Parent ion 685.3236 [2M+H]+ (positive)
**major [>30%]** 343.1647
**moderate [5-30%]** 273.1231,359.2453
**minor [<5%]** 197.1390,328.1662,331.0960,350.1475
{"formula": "C19H22N2O4", "groups": "amide; benzene ring; pyridine", "smiles": "CCCc1cc(C(=O)Nc2ccc(OC3CCOC3)cc2)cc(=O)[nH]1", "instrument": "Bruker timsTOF Pro 2", "collision_energy": "20/40/60 eV combined", "ccs": "256.4"}
